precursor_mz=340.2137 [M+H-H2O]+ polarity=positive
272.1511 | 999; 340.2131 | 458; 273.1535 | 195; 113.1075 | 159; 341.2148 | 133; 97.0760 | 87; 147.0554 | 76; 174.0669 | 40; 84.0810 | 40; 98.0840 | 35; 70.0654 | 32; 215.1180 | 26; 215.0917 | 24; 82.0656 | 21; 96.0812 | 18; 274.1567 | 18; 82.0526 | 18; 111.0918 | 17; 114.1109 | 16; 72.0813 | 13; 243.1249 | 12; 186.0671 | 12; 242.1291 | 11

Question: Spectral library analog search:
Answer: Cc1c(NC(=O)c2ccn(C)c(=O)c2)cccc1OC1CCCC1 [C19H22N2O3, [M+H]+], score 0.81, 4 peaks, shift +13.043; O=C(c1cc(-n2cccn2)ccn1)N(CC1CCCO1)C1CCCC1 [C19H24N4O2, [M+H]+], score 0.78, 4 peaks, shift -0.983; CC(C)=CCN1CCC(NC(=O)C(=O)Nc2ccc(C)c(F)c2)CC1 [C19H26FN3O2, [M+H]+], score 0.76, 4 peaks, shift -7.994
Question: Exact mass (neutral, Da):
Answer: 357.2165
Question: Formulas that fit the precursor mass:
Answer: C19H27N5O2 (+1.4 ppm), C11H31N7O4S (+3.3 ppm), C16H28F5N3 (-9.4 ppm); 30 CHNOPSFCl formulas within 10 ppm
Question: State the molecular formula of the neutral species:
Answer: C19H27N5O2
Question: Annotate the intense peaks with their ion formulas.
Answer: 272.1511 C14H18N5O+; 113.1075 C6H13N2+; 97.0760 C5H9N2+
Question: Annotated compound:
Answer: 5-[2-(aminomethyl)-4-methylpiperazine-1-carbonyl]-1-cyclopentyl-2,3-dihydro-1H-1,3-benzodiazol-2-one
Question: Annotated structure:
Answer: CN1CCN(C(=O)c2ccc3c(c2)[nH]c(=O)n3C2CCCC2)C(CN)C1
Question: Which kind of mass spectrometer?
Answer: Bruker timsTOF Pro 2
Question: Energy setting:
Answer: 40 eV
Question: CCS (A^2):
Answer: 189.6
